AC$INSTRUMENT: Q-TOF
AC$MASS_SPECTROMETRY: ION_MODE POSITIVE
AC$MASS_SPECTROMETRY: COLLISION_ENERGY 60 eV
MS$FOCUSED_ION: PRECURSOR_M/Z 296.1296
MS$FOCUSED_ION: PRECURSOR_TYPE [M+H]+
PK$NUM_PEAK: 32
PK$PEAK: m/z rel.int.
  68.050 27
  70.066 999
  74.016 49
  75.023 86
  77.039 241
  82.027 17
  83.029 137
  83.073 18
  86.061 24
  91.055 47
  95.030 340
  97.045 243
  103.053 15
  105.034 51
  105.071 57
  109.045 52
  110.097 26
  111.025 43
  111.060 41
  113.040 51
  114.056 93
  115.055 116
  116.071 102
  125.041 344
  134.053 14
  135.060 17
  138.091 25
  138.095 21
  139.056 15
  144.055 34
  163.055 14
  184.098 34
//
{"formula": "C15H18FNO4", "smiles": "O=C(O)C1CCCN1C(=O)CCCOc1ccccc1F", "name": "(2R)-1-[4-(2-fluorophenoxy)butanoyl]pyrrolidine-2-carboxylic acid"}
